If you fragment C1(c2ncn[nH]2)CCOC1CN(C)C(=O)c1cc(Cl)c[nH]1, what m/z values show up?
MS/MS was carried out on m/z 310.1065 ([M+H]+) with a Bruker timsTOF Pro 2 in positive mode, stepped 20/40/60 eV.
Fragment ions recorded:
tall, >30%: 152.0826, 183.1248. medium, 5-30%: 108.0558, 110.0717, 122.0717, 124.0875, 127.9905, 310.1074. short, <5%: 82.0401, 83.0489, 96.0562, 99.9951, 109.0636, 134.0720, 209.1039.
Collision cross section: 171.8
